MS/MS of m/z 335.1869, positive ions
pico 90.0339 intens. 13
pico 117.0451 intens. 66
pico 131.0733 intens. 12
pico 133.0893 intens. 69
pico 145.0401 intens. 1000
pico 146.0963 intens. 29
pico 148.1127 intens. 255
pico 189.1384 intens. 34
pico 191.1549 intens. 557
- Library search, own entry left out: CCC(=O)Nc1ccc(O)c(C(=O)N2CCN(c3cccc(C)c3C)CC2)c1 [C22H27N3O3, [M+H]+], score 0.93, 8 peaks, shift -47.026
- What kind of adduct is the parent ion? [M+H]+
- Give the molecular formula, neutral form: C20H22N4O
- Which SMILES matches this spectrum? Cc1cccc(N2CCN(C(=O)c3c[nH]c4ncccc34)CC2)c1C
- Instrument: Bruker timsTOF Pro 2
- Collision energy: 40 eV
- Collision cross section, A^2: 184.2
